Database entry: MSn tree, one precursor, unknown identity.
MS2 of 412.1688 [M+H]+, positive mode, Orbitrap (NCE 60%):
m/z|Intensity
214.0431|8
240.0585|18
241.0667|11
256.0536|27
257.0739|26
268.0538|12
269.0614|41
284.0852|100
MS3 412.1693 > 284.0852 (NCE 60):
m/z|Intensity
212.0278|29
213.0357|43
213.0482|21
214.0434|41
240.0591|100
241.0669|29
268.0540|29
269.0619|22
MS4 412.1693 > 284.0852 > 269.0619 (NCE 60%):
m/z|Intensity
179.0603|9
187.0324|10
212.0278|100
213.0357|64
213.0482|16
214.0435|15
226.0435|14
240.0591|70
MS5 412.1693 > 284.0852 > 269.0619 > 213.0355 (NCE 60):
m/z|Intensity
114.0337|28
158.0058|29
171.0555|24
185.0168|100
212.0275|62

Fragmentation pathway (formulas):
C22H26N3O3S+ -(C7H12O2)-> C15H14N3OS+ -(CH3)-> C14H11N3OS+ -(C3H4O)-> C11H7N3S+
So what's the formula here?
C22H25N3O3S
Give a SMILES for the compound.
c1(OC)ccc(-c2csc3ncnc(N4CCOCC5(CCOCC5)C4)c23)cc1
